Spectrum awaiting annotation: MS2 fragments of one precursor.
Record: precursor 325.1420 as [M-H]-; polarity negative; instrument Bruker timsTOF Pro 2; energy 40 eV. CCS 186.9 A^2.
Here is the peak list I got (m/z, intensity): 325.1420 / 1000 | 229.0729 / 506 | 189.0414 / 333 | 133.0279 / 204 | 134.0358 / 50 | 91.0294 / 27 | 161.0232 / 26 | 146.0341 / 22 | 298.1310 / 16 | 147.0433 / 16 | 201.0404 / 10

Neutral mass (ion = [M-H]-): 325.1420 + 1.0073 = 326.1493 Da.
Taking C16H18N6O2 from the 44 candidates at 10 ppm (+0.5 ppm error, RDBE 11).
Peak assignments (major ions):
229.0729 C11H9N4O2-, loss of C5H8N2
189.0414 C8H5N4O2-, loss of C8H12N2
134.0358 C6H4N3O-, loss of C10H13N3O
Fragments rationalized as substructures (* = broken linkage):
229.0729 *C1CCN(C(=O)c2cnc3[nH]c(=O)[nH]c3c2)C1
134.0358 *c1cnc2[nH]c(=O)[nH]c2c1
Pretty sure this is 6-{3-[(1-methyl-1H-pyrazol-4-yl)methyl]pyrrolidine-1-carbonyl}-1H,2H,3H-imidazo[4,5-b]pyridin-2-one, C16H18N6O2, SMILES Cn1cc(CC2CCN(C(=O)c3cnc4[nH]c(=O)[nH]c4c3)C2)cn1.
